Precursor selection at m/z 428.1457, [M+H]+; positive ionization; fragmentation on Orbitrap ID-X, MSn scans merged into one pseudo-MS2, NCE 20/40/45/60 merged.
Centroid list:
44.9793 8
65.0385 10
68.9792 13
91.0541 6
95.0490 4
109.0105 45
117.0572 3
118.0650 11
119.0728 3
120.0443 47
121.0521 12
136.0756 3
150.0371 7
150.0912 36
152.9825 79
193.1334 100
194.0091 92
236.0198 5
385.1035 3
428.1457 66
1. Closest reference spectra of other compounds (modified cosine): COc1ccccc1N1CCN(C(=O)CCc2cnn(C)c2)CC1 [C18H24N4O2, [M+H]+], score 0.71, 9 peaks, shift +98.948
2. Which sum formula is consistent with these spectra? C22H25N3O2S2
3. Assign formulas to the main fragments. 194.0091 C9H8NS2+; 193.1334 C11H17N2O+; 120.0443 C7H6NO+
4. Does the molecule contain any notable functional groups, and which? amide, methoxy, aniline nitrogen, benzene ring, piperazine, thiophene, thiazole
5. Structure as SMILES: COc1ccccc1N1CCN(C(=O)CCc2sc(C)nc2-c2cccs2)CC1
